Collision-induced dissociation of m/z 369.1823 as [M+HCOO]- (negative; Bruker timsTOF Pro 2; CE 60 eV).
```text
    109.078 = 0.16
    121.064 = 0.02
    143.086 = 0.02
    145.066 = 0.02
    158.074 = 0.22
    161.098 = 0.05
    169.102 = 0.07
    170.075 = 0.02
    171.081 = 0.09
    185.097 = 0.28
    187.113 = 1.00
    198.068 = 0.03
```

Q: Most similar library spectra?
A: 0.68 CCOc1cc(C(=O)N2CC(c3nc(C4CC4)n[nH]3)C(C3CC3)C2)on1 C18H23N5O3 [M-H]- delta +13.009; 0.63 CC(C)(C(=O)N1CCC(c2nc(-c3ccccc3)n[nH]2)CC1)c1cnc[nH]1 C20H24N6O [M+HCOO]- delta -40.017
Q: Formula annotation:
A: C20H24N2O2
Q: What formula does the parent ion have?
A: C21H25N2O4-
Q: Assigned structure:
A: Cc1cc2c(cc1C)C1(CCO2)CC1C(=O)NCCc1ccc[nH]1
